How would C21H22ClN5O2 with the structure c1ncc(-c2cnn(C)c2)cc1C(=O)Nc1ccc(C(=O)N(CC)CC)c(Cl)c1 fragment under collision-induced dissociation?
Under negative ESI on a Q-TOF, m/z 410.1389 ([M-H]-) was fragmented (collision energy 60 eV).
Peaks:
strong (>30%): 158.0732
medium (5-30%): 251.0581 159.0721 151.9910 143.0491 142.0414 142.0390
weak (<5%): 324.0787 310.0627 223.0323 223.0277 118.0313
